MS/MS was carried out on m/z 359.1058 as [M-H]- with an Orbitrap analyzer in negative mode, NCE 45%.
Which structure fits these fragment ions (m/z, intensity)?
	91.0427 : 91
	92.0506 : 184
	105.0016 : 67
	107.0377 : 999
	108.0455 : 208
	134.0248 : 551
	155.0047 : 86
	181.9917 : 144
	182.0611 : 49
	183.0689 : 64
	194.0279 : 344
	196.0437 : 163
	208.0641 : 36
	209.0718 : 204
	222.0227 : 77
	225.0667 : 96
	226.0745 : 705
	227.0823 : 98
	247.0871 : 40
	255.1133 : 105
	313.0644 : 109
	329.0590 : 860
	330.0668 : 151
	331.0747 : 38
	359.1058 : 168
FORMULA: C18H20N2O4S
SMILES: CCOc1ccccc1NC(=O)c1ccccc1NS(=O)(=O)C1CC1
